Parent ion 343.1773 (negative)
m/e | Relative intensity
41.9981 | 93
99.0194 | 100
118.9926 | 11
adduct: [M-H]-
formula: C18H24N4O3
diagnostic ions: 41.9981 = cyanate
smiles: O=C(NCCN1C(=O)CNC1=O)N1CCC(Cc2ccccc2)CC1
name: 4-benzyl-N-[2-(2,5-dioxoimidazolidin-1-yl)ethyl]piperidine-1-carboxamide
instrument: Orbitrap ID-X
collision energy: 60% (normalized)
